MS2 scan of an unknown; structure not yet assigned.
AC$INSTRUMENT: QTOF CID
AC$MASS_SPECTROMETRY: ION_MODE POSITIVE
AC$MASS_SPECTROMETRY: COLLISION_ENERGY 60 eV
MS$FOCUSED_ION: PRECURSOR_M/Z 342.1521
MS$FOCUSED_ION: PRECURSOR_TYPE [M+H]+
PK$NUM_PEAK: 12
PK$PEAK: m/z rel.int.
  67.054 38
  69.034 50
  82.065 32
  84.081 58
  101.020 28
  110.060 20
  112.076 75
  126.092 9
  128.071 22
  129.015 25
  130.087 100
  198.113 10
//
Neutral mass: 341.1439
Q: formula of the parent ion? C17H22F2NO4+
Q: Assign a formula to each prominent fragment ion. 130.087 C6H12NO2+, 129.015 C6H3F2O+, 112.076 C6H10NO+, 101.020 C5H3F2+, 84.081 C5H10N+, 82.065 C5H8N+, 69.034 C4H5O+, 67.054 C5H7+
Label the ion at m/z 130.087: C6H12NO2+
Which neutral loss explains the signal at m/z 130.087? C11H10F2O2
Which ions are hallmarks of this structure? 84.081 = tetrahydropyridinium (piperidine type)
Neutral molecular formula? C17H21F2NO4
In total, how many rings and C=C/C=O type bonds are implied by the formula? 7
Functional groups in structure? carboxylic acid; amide; benzene ring; piperidine; aryl fluoride
Elucidated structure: CC(C)C(Oc1ccc(F)cc1F)C(=O)N1CCC(C(=O)O)CC1
